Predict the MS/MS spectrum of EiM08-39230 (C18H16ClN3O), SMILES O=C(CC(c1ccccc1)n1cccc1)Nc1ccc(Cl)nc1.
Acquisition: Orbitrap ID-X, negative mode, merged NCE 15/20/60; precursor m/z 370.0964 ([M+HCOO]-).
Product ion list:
```
(66.0347,65) <C4H4N->
(127.0069,21) <C5H4ClN2->
(257.0491,3) <C14H10ClN2O->
(324.0909,100) <C18H15ClN3O->
```
